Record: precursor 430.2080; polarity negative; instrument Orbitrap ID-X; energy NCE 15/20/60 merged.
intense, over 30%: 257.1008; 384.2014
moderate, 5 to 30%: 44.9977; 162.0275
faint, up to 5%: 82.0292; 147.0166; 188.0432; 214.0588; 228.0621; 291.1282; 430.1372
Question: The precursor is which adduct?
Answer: [M+HCOO]-
Question: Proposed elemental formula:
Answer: C18H26F3N5O
Question: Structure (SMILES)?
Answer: O=C(CN1CCC(Nc2cc(C(F)(F)F)ncn2)CC1)N1CCCCCC1
